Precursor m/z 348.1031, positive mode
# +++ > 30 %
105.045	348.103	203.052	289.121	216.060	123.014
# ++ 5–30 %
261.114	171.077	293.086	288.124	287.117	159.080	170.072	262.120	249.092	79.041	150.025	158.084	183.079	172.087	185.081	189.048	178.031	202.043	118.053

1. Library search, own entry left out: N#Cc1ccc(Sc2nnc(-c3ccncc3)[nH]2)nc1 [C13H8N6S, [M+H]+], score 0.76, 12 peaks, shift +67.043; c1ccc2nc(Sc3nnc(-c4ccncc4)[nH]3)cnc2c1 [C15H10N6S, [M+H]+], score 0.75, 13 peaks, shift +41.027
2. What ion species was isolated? [M+H]+
3. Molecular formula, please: C17H13N7S
4. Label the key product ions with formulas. 203.052 C10H9N3S+; 172.087 C10H10N3+; 171.077 C10H9N3+; 170.072 C10H8N3+; 79.041 C5H5N+
5. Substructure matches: pyridine, pyrimidine
6. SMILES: Cc1cc(Sc2nnc(-c3ccncc3)[nH]2)nc(-c2ccncc2)n1
7. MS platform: Bruker timsTOF Pro 2
8. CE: 40 eV
9. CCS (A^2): 191.1
